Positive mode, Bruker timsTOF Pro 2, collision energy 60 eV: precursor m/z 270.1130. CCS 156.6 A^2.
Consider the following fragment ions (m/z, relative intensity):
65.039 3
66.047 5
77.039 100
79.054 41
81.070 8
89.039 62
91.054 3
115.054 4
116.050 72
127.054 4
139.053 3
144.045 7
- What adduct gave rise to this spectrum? [M+H]+
- Identify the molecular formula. C16H15NO3
- Structure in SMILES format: O=C(OC1(C2CC2)CC1)c1coc(-c2ccccc2)n1
